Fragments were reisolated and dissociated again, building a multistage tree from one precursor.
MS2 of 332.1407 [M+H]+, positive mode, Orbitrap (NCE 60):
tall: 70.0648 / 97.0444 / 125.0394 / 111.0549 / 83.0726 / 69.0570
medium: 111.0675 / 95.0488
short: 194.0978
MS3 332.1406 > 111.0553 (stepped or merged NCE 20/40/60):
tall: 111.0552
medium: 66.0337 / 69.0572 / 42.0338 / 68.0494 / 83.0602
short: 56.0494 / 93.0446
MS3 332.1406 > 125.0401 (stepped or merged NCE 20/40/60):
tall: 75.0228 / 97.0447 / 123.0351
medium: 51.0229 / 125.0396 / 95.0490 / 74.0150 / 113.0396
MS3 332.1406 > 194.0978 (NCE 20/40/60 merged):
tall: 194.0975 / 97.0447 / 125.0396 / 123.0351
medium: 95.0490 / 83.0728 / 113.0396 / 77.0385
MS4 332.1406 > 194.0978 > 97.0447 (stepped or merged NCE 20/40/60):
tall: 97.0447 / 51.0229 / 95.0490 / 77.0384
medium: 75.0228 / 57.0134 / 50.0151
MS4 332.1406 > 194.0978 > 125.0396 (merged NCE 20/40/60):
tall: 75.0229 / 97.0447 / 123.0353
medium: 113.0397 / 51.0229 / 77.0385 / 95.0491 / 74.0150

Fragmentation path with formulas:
C17H19FN3O3+ -(C12H12FNO2)-> C5H7N2O+
C17H19FN3O3+ -(C10H13N3O2)-> C7H6FO+
C17H19FN3O3+ -(C6H6N2O2)-> C11H13FNO+ -(C5H7NO)-> C6H6F+
C17H19FN3O3+ -(C6H6N2O2)-> C11H13FNO+ -(C4H7N)-> C7H6FO+
Top-ranked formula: C17H18FN3O3
Suggested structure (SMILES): Cc1ccc(OC2CCN(C(=O)COc3ccccc3F)C2)nn1
